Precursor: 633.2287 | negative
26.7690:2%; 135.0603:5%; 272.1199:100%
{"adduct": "[2M-H]-", "formula": "C16H16FN3O3", "fragments": "272.1199 C15H15FN3O-, 135.0603 C9H8F-", "rdbe": "10", "smiles": "Cn1nccc1C(NC(=O)C1CCc2cc(F)ccc21)C(=O)O", "instrument": "Bruker timsTOF Pro 2", "collision_energy": "60 eV", "ccs": "256.2"}
